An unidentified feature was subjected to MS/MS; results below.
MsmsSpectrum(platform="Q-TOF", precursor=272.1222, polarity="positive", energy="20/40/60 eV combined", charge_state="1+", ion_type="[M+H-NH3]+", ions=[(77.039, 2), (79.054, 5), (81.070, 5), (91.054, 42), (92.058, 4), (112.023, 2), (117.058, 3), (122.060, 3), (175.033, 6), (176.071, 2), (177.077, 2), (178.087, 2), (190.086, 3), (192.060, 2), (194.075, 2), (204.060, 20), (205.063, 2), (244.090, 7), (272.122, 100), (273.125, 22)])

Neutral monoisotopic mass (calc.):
288.1409
Report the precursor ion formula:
C15H18N3S+
Product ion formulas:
244.090 C13H14N3S+; 204.060 C10H10N3S+; 91.054 C7H7+
Assign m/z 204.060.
C10H10N3S+
Which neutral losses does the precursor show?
C2H4 (ethylene) to 244.090
Which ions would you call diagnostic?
91.054 = benzyl/tropylium
What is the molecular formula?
C15H20N4S
Sum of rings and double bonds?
8
functional_groups:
primary amine; aniline nitrogen; benzene ring; pyrrolidine
Please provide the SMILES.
CC1(CN)CCN(c2nnc(Cc3ccccc3)s2)C1
